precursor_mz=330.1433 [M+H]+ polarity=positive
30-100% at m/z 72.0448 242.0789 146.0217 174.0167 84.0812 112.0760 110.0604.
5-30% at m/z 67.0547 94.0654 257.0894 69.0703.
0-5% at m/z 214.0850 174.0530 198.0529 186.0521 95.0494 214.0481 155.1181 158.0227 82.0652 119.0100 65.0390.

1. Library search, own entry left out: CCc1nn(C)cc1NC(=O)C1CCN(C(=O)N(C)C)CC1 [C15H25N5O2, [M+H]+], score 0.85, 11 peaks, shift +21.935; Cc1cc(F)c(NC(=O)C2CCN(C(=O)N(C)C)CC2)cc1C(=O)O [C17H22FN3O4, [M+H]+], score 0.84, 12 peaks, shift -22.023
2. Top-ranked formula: C15H18F3N3O2
3. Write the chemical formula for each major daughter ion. 242.0789 C12H11F3NO+; 146.0217 C6H3F3N+; 72.0448 C3H6NO+
4. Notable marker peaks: 84.0812 = tetrahydropyridinium (piperidine type)
5. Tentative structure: CN(C)C(=O)N1CCC(C(=O)Nc2cc(F)c(F)cc2F)CC1
6. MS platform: Bruker timsTOF Pro 2
7. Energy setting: 40 eV
8. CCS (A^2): 173.0
